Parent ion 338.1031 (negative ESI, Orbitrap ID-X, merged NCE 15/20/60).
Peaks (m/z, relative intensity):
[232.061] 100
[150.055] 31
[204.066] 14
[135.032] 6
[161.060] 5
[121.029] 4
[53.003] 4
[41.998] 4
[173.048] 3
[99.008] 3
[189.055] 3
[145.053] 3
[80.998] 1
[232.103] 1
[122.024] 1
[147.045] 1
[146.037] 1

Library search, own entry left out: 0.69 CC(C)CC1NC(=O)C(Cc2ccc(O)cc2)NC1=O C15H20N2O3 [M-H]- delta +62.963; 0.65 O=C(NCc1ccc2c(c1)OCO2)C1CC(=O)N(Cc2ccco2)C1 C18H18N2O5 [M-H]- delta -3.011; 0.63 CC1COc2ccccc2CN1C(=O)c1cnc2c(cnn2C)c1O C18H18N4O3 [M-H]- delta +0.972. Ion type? [M-H]-. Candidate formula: C19H17NO5. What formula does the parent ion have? C19H16NO5-. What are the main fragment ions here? 232.061 C12H10NO4-; 204.066 C11H10NO3-; 161.060 C10H9O2-; 150.055 C8H8NO2-; 135.032 C7H5NO2-; 121.029 C7H5O2-; 53.003 C3HO-; 41.998 CNO-. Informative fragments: 41.998 = cyanate. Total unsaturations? 12. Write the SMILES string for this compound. COC(=O)c1ccc(NC(=O)C2CC(=O)OC2c2ccccc2)cc1.
